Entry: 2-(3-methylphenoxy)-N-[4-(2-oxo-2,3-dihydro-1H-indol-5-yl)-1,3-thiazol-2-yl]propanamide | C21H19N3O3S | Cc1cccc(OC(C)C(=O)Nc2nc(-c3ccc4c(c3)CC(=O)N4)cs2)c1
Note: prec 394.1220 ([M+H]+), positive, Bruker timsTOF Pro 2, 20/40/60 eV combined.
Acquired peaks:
{"peakList": [[91.054, 15], [135.081, 12], [162.038, 13], [190.032, 8], [231.047, 19], [232.054, 22], [258.070, 100], [394.122, 64]]}
CCS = 206.0
